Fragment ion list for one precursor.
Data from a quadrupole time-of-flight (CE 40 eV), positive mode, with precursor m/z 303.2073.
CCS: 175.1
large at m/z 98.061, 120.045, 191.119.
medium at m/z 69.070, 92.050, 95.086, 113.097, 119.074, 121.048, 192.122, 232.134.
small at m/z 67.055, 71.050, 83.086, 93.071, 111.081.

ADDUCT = [M+H]+
FORMULA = C18H26N2O2
SMILES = CC(Nc1cccc(C(=O)N2CCCC2)c1)C1CCOCC1
